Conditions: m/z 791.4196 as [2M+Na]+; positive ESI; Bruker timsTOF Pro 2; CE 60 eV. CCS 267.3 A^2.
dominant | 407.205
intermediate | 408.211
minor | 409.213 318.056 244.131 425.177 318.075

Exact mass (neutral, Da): 384.2161. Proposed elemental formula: C21H28N4O3. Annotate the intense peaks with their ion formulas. 407.205 C21H28N4NaO3+. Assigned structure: COCCn1ccc(NC(=O)C2CCCN(C(=O)c3cc(C)cc(C)c3)C2)n1.
